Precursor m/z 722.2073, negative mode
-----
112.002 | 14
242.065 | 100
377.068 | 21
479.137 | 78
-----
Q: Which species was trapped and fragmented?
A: [M-H]-
Q: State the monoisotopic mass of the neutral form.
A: 723.2139
Q: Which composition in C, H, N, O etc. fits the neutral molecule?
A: C34H36F3NO13
Q: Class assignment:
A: Phenylpropanoids and polyketides / Anthracyclines
Q: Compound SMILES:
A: CCCCC(=O)OCC(=O)C1(O)Cc2c(O)c3c(c(O)c2C(OC2CC(NC(=O)C(F)(F)F)C(O)C(C)O2)C1)C(=O)c1c(OC)cccc1C3=O
Q: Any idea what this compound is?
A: Valrubicin
Q: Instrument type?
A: Orbitrap ID-X
Q: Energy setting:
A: 15% (normalized)
